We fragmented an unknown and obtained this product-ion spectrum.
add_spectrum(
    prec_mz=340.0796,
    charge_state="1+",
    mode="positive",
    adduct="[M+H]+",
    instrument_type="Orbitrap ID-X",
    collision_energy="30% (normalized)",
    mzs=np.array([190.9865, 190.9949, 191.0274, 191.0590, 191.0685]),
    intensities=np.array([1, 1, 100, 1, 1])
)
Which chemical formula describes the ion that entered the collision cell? C14H18N3O3S2+
Give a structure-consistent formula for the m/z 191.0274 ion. C9H7N2OS+
What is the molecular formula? C14H17N3O3S2
Candidate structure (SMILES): Cn1cc(C(=O)N2CCC(S(C)(=O)=O)C2)c(-c2cccs2)n1
